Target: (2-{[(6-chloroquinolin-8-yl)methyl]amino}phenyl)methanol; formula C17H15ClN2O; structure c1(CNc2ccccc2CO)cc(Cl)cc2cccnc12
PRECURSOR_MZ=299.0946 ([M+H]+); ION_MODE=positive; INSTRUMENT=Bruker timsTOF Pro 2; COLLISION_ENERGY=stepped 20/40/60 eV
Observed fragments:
| m/z | rel. int. | ion |
|---|---|---|
| 281.084 | 100 | C17H14ClN2+ |
| 176.027 | 55 | C10H7ClN+ |
| 141.058 | 54 | C10H7N+ |
| 245.107 | 13 | C17H13N2+ |
| 91.054 | 10 | C7H7+ |
| 265.060 | 7 |  |
| 140.050 | 7 | C10H6N+ |
| 266.060 | 6 | C16H11ClN2+ |
| 279.068 | 6 |  |
| 118.065 | 5 | C8H8N+ |
| 231.092 | 5 | C16H11N2+ |
| 164.027 | 5 | C9H7ClN+ |
| 269.082 | 5 | C16H14ClN2+ |
| 188.026 | 5 |  |
Collision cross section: 166.8
